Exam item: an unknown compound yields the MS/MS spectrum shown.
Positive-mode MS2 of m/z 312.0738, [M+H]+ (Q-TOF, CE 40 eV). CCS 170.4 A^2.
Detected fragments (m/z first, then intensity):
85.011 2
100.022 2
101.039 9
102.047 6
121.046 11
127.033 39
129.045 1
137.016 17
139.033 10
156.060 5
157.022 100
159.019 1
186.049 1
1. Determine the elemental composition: C14H15ClFN3S
2. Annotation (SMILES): CC(NCc1nnc(C2CC2)s1)c1c(F)cccc1Cl
